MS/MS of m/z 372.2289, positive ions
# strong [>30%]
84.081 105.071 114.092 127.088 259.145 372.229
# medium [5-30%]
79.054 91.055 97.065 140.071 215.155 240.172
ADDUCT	[M+H]+
CANDIDATE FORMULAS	C15H35Cl2N5O (-0.7 ppm), C21H29N3O3 (+2.0 ppm), C13H33N5O5S (+3.7 ppm), C17H33F3NO2P (+4.1 ppm), C18H30F5NO (-8.4 ppm); 42 CHNOPSFCl formulas within 10 ppm
FORMULA	C21H29N3O3
FRAGMENTS	259.145 C15H19N2O2+; 127.088 C6H11N2O+; 114.092 C6H12NO+; 105.071 C8H9+; 84.081 C5H10N+
SMILES	C(Cc1ccccc1)C(=O)N1CCC(NC(=O)N2CCC3(COC3)C2)CC1
INSTRUMENT	Bruker timsTOF Pro 2
COLLISION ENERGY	20/40/60 eV combined
CCS	193.3
